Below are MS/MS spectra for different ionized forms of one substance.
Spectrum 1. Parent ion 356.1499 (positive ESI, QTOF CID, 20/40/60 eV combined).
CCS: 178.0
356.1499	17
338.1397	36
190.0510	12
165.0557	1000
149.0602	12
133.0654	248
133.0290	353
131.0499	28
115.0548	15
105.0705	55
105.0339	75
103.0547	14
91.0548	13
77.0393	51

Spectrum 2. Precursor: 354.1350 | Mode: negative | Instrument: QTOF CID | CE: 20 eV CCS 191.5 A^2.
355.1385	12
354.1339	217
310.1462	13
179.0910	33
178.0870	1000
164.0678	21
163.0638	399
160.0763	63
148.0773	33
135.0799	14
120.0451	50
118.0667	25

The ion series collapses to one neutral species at 355.1426 from 356.1499 as [M+H]+, 355.1423 from 354.1350 as [M-H]-.
{"formula": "C20H21NO5", "fragments": "from the [M+H]+ precursor, 165.0557 C9H9O3+; 133.0654 C9H9O+; 133.0290 C8H5O2+; 105.0705 C8H9+; 105.0339 C7H5O+", "smiles": "COc1ccc(CNC(=O)CC2OCCc3ccccc32)cc1C(=O)O"}
